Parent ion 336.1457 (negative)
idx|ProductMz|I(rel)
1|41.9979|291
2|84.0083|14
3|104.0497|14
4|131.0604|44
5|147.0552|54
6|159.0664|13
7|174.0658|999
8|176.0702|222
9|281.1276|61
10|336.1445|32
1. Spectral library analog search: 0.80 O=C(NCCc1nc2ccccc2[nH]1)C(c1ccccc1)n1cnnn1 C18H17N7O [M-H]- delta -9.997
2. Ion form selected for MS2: [M-H]-
3. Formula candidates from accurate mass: C15H23ClF3N3 (-0.8 ppm), C17H23NO6 (+1.3 ppm), C18H19N5O2 (-2.7 ppm), C12H24ClN5O4 (+3.8 ppm), C15H28FNO2S2 (-4.7 ppm); 19 CHNOPSFCl formulas within 5 ppm
4. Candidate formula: C18H19N5O2
5. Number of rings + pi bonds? 12
6. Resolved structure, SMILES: O=C(NC(CO)Cc1ccccc1)C(c1ccccc1)n1cnnn1
7. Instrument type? Orbitrap ID-X
8. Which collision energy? NCE 15/20/60 merged
